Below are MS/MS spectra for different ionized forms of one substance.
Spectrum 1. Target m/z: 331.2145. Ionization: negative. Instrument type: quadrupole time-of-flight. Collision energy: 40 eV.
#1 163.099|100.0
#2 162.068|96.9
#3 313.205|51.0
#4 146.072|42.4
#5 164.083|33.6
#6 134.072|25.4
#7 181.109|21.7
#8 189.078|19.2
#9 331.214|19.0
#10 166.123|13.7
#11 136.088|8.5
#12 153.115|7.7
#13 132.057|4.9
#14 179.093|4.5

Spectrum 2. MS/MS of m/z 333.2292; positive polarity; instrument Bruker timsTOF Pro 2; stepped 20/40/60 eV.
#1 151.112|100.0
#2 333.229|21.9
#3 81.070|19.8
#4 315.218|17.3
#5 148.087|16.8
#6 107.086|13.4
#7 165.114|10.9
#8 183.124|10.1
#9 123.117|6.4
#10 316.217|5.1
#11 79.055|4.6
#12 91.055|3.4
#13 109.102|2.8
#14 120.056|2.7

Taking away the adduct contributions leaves 332.2218 from 331.2145 as [M-H]-; 332.2219 from 333.2292 as [M+H]+.
formula	C18H28N4O2
fragments	from the [M-H]- precursor, 313.205 C18H25N4O-; 164.083 C8H10N3O-; 163.099 C8H11N4-; 162.068 C8H8N3O-; 146.072 C8H8N3-
smiles	CC1(C)CCC(=CC(=O)NCC2CC(c3nnc[nH]3)CC2O)CC1
